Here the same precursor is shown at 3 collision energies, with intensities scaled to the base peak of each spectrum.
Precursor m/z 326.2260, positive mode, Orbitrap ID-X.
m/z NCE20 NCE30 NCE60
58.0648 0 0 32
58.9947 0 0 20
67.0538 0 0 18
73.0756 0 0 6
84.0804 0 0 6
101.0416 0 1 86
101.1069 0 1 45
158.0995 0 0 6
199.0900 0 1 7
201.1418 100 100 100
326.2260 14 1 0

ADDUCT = [M+H]+
FRAGMENTS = 201.1418 C10H21N2S+, 101.1069 C5H13N2+, 101.0416 C5H9S+, 67.0538 C5H7+, 58.9947 C2H3S+, 58.0648 C3H8N+
FORMULA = C17H31N3OS
SMILES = O=C(NC1CCCCC1)N1CCCN(C2CCSCC2)CC1
